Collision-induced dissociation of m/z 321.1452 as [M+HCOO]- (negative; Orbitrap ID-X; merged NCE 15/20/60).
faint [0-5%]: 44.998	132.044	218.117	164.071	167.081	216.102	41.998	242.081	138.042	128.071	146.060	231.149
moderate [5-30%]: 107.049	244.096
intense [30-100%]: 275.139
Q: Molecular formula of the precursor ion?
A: C16H21N2O5-
Q: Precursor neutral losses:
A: CH2O2 (formic acid from the adduct) to 275.139
Q: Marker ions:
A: 41.998 = cyanate
Q: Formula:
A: C15H20N2O3
Q: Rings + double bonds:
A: 7
Q: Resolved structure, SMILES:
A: CNC(=O)C1CCCCN1C(=O)c1ccc(C)c(O)c1
